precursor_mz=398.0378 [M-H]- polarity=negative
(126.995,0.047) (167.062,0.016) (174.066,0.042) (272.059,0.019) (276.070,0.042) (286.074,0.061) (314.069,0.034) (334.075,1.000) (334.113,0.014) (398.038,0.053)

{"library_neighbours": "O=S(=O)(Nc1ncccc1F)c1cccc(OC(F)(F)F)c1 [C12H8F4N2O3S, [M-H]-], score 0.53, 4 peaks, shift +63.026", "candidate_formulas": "C16H15ClFN3O4S (-1.3 ppm), C15H12F6NO3P (-2.1 ppm), C10H15F5N3O4PS (+2.4 ppm), C19H8F3N3O4 (-4.0 ppm), C11H10ClF4N7O3 (-4.8 ppm); 110 CHNOPSFCl formulas within 5 ppm", "formula": "C16H15ClFN3O4S", "fragments": "334.075 C16H14ClFN3O2-, 314.069 C16H13ClN3O2-, 286.074 C15H13ClN3O-, 174.066 C9H8N3O-, 126.995 C6H4ClO-", "neutral_losses": "O2S (sulfur dioxide) to 334.075", "rdbe": "10", "groups": "amide, aniline nitrogen, sulfonamide, benzene ring, aryl fluoride, aryl chloride", "smiles": "Fc1cc2c(cc1NC(=O)COc1ccc(Cl)cc1)N(C)S(=O)(=O)N2C", "instrument": "Orbitrap ID-X", "collision_energy": "NCE 15%"}
